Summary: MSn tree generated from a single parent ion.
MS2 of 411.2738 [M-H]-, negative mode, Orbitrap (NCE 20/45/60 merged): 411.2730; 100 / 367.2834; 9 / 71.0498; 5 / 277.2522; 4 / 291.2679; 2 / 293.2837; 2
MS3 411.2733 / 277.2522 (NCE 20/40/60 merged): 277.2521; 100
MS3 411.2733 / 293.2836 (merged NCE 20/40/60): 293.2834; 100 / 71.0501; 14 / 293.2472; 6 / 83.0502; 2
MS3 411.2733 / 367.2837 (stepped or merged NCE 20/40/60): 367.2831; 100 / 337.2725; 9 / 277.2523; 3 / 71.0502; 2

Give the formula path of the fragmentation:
C23H39O6-, minus C4H6O5 gives C19H33O-
C23H39O6-, minus C3H2O5 gives C20H37O-
C23H39O6-, minus CO2 gives C22H39O4-
{"formula": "C23H40O6", "smiles": "CC(=CC(C)CC(CO)CC(C)CC(C)C(C)O)C=C(CC(C)C(=O)O)C(=O)O"}
